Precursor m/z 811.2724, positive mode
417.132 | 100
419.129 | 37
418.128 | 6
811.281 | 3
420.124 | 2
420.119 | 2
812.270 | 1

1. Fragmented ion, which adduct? [2M+Na]+
2. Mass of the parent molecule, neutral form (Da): 394.1408
3. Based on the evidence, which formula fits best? C18H23ClN4O4
4. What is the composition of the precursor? C36H46Cl2N8NaO8+
5. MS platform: Bruker timsTOF Pro 2
6. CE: 20 eV
7. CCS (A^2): 268.4
